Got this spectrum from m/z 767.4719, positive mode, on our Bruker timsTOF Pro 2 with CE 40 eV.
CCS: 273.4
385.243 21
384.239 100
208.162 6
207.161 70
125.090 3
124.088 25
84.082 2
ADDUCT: [2M+H]+
FORMULA: C21H29N5O2
FRAGMENTS: 384.239 C21H30N5O2+; 207.161 C11H19N4+; 124.088 C6H10N3+
RDBE: 10
GROUPS: methoxy; urea; benzene ring; piperidine
SMILES: C1CCCC(c2nnc3n2CCCC3)N1C(=O)NCc1ccc(C)cc1OC
